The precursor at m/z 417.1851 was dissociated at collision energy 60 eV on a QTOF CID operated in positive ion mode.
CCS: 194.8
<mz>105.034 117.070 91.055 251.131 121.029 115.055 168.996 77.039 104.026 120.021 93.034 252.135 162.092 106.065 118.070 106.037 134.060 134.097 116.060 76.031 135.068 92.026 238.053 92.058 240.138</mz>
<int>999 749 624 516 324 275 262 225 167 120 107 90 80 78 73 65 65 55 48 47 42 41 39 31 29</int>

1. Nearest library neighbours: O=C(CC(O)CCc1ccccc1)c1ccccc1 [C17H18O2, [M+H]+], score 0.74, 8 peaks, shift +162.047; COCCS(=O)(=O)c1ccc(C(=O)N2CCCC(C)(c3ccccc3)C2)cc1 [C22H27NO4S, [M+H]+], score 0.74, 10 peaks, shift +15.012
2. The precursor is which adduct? [M+H]+
3. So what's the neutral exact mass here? 416.1770
4. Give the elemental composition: C22H28N2O4S
5. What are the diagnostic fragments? 105.034 = benzoyl, 91.055 = benzyl/tropylium, 77.039 = phenyl
6. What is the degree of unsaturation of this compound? 10
7. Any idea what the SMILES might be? COCC(Cc1ccccc1)N(C)C(=O)c1cccc(S(=O)(=O)N2CCCC2)c1
